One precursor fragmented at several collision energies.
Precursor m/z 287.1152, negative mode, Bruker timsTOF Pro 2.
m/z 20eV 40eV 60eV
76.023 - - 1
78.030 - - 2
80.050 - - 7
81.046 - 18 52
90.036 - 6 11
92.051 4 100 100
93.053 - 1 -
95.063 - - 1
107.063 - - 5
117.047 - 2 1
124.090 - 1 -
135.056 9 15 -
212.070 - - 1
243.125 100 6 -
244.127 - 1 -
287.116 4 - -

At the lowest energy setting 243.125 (C13H15N4O-) is the base peak; at the highest, 92.051 (C6H6N-) is.
adduct	[M-H]-
formula	C14H16N4O3
smiles	Cc1nc(C(=O)NC(C)c2cnn(C)c2)ccc1C(=O)O
